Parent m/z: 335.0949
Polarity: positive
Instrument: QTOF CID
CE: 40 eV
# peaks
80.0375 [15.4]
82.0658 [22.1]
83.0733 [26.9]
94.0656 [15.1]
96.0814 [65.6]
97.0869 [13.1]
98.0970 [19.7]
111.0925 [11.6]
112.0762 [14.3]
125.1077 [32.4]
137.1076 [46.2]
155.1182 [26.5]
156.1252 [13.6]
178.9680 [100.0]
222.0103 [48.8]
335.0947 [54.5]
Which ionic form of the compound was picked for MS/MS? [M+H]+
Monoisotopic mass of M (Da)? 334.0866
What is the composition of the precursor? C12H20ClN4O3S+
Fragment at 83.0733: C5H9N+
Neutral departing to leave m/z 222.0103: C6H11NO
Give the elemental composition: C12H19ClN4O3S
Structure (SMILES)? C12CN(C)CCC1OCCN2S(=O)(=O)c1c(Cl)cnn1C
